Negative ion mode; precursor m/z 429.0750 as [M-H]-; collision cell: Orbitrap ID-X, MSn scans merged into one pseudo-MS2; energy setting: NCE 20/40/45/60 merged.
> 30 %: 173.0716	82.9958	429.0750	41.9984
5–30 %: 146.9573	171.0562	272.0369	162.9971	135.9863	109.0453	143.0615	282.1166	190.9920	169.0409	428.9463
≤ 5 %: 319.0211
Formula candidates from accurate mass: C21H19FN2O3S2 (+0.4 ppm), C15H25Cl2FN4OS2 (-1.9 ppm), C15H15N10O2PS (-3.5 ppm), C14H16F2N8O2S2 (+4.0 ppm), C10H21F3N4O7S2 (+4.4 ppm); 161 CHNOPSFCl formulas within 5 ppm
What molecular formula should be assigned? C21H19FN2O3S2
Annotate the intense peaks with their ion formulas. 173.0716 C10H9N2O-; 171.0562 C10H7N2O-; 109.0453 C7H6F-; 82.9958 C4H3S-; 41.9984 CNO-
Which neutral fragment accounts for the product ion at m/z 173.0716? C11H9FO2S2
Contained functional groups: amide, aniline nitrogen, sulfonamide, benzene ring, thiophene, aryl fluoride
Connectivity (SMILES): O=C(Cc1ccc(F)cc1)Nc1ccc2c(c1)N(S(=O)(=O)c1cccs1)CCC2
